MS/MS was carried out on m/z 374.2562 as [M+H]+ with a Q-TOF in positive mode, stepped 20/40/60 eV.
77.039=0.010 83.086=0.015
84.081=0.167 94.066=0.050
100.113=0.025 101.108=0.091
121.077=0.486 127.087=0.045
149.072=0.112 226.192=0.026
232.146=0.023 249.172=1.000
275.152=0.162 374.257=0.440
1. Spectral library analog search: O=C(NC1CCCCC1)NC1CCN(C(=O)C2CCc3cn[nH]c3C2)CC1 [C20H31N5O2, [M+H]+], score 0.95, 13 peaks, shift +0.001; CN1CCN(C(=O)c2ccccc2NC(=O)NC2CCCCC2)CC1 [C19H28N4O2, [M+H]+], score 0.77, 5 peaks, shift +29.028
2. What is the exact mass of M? 373.2478
3. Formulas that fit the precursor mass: C11H33FN9O2P (+2.8 ppm), C20H31N5O2 (+3.1 ppm), C15H32ClN9 (+5.4 ppm), C15H31F4N5O (+6.6 ppm), C15H29F2N9 (-6.6 ppm); 19 CHNOPSFCl formulas within 10 ppm
4. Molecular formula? C20H31N5O2
5. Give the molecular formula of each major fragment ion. 249.172 C13H21N4O+, 121.077 C7H9N2+, 84.081 C5H10N+
6. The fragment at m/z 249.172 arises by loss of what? C7H11NO
7. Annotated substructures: amide; urea; piperidine; pyrazole
8. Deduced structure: O=C(NC1CCCCC1)NC1CCN(C(=O)C2CCc3[nH]ncc3C2)CC1
